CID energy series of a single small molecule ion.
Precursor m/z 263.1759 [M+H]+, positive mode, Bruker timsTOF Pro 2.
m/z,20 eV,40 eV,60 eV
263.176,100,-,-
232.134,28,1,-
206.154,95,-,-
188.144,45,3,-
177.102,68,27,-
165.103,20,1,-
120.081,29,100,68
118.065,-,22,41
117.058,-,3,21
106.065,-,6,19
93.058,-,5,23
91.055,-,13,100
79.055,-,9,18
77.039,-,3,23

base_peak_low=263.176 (C15H23N2O2+); base_peak_high=91.055 (C7H7+)
Question: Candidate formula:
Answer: C15H22N2O2
Question: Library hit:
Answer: N,2-dimethyl-3-{[(oxan-3-yl)methyl]amino}benzamide
Question: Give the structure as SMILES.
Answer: CNC(=O)c1cccc(NCC2CCCOC2)c1C
